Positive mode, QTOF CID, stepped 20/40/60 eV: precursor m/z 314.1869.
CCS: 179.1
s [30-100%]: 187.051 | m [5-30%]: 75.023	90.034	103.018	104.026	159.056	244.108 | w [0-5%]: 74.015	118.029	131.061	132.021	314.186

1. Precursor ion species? [M+H]+
2. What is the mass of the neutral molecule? 313.1790
3. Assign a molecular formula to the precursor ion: C18H24N3O2+
4. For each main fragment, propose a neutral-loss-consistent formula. 244.108 C13H14N3O2+, 187.051 C10H7N2O2+, 159.056 C9H7N2O+, 103.018 C7H3O+, 90.034 C6H4N+, 75.023 C6H3+
5. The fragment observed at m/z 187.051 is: C10H7N2O2+
6. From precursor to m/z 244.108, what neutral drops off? C5H10
7. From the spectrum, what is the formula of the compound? C18H23N3O2
8. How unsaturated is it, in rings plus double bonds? 9
9. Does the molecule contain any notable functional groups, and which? amide, benzene ring
10. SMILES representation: Cc1noc(-c2ccc(C(=O)N(C3CC3)C(C)C(C)C)cc2)n1
